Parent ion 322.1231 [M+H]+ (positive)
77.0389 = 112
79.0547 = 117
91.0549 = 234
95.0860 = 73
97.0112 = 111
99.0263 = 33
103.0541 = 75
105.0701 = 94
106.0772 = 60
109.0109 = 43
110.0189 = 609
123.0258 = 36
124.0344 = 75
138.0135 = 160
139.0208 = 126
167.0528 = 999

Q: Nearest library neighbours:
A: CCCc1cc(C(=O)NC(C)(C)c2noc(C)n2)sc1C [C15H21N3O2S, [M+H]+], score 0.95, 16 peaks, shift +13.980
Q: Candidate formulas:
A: C12H17F6NO2 (-1.6 ppm), C15H19N3O3S (+3.5 ppm), C8H22ClFN5O3P (+7.9 ppm); 53 CHNOPSFCl formulas within 10 ppm
Q: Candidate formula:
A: C15H19N3O3S
Q: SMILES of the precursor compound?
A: CCCc1cc(C(=O)N2CCOCC2c2ncon2)sc1C
Q: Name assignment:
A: 4-(5-methyl-4-propylthiophene-2-carbonyl)-3-(1,2,4-oxadiazol-3-yl)morpholine
Q: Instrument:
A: Bruker timsTOF Pro 2
Q: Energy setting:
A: 60 eV
Q: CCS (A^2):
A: 250.7
